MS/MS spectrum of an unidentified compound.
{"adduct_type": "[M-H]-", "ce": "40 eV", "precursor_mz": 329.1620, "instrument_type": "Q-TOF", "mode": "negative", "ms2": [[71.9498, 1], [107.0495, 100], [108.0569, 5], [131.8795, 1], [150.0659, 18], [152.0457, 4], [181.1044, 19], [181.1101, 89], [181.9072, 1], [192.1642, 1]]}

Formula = C17H22N4O3
Smiles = n1cnc(C2CCOC2CN(C)C(=O)COc2ccccc2C)[nH]1
